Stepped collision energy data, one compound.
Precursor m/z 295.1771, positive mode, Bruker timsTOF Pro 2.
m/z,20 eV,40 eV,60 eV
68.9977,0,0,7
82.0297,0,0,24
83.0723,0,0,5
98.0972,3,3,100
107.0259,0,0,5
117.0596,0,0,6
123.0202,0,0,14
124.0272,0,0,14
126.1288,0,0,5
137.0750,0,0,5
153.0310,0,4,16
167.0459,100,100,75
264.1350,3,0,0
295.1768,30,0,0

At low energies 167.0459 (C7H7N2O3+) dominates the spectrum; 98.0972 (C6H12N+) does so at high energies.
Adduct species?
[M+H]+
MS2 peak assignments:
167.0459 C7H7N2O3+, 153.0310 C6H5N2O3+, 124.0272 C5H4N2O2+, 123.0202 C5H3N2O2+, 98.0972 C6H12N+, 82.0297 C4H4NO+
What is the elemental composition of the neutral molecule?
C14H22N4O3
Assigned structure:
CNCC1CCN(C(=O)c2c(OC)ncnc2OC)CC1
